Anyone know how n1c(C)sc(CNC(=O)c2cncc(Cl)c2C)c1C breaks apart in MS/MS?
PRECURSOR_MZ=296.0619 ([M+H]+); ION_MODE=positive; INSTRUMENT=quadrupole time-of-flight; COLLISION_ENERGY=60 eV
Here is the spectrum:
strong (>30%): 99.0005 126.0112
medium (5-30%): 85.0117 90.0345 91.0424 114.0378 126.0379 154.0064
Collision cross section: 172.3
